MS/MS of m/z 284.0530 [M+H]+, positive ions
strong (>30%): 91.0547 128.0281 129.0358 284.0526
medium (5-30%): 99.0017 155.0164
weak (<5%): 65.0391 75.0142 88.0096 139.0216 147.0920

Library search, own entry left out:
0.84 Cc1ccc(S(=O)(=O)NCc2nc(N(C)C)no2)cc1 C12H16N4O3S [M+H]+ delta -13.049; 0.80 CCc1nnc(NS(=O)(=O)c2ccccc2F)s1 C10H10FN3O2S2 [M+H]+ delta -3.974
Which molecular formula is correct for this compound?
C11H13N3O2S2
Precursor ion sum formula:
C11H14N3O2S2+
Fragment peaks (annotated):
129.0358 C6H9OS+; 128.0281 C4H6N3S+; 91.0547 C7H7+
SMILES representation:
Cc1ccc(S(=O)(=O)N(C)c2nnc(C)s2)cc1
Which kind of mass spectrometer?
Bruker timsTOF Pro 2
CE:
stepped 20/40/60 eV
CCS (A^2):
159.5
